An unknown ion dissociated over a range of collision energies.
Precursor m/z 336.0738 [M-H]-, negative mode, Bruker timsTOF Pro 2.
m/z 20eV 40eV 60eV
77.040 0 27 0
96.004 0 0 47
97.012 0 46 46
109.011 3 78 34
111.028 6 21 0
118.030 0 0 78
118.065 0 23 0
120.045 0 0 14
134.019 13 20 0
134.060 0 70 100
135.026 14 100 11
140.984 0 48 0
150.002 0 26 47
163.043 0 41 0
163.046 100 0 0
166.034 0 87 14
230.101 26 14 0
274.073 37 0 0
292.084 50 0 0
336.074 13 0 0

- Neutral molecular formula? C16H19NO3S2
- Best-matching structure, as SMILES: Cc1sc(C(=O)O)cc1CN(C)Cc1ccc(S(C)=O)cc1
